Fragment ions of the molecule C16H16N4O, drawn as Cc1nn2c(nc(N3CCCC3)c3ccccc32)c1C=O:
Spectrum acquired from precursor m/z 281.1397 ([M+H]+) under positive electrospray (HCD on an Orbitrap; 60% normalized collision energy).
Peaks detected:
LARGE, >30%	279.124
MEDIUM, 5-30%	55.054,143.060,170.071,182.071,209.082,211.098,225.077,225.114,237.077,239.093,251.129,281.140
SMALL, <5%	70.065,184.087,210.066,210.091,227.093,238.121
